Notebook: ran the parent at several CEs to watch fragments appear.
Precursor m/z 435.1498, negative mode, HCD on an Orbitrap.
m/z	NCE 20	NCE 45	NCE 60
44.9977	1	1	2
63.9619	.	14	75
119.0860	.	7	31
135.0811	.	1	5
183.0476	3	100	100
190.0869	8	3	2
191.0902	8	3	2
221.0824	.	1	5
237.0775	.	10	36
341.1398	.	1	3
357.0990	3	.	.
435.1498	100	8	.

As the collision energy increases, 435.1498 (C23H23N4O3S-) gives way to 183.0476 (C9H11O2S-) as the dominant ion.
Fragmented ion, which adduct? [M-H]-
Assign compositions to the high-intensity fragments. 237.0775 C13H9N4O-, 183.0476 C9H11O2S-, 119.0860 C9H11-, 63.9619 O2S-
Formula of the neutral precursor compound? C23H24N4O3S
Suggested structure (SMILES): COc1ccc2nc(-c3ccc(C)c(NS(=O)(=O)c4cc(C)c(C)cc4C)c3)cn2n1
